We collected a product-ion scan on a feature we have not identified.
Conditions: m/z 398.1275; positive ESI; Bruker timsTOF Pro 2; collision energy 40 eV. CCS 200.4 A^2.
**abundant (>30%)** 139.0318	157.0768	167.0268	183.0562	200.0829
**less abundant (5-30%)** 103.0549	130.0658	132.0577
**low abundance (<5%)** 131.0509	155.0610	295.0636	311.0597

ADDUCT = [M+H]+
FORMULA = C21H20ClN3O3
GROUPS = amide, methoxy, benzene ring, pyrazole, aryl chloride
SMILES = COCc1c(C(=O)NC2CCOc3c(Cl)cccc32)cnn1-c1ccccc1
